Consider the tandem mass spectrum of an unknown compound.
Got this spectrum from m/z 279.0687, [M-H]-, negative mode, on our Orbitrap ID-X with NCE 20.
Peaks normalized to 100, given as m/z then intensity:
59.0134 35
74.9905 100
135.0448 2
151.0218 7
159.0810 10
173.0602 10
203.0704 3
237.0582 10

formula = C14H16O4S
smiles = CC(=O)SCC(CC(=O)c1ccc(C)cc1)C(=O)O
name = Esonarimod
